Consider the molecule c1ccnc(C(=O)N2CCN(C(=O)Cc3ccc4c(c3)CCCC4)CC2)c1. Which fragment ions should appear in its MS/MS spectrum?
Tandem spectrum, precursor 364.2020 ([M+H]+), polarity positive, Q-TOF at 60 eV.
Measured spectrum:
78.034 908 C5H4N+
91.055 168 C7H7+
105.045 573 C6H5N2+
105.070 199 C8H9+
106.029 375 C6H4NO+
115.055 134 C9H7+
117.070 440 C9H9+
129.070 91 C10H9+
130.078 274 C10H10+
145.102 999 C11H13+
149.071 709 C8H9N2O+
174.103 69 C10H12N3+
Ion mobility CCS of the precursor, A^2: 180.8
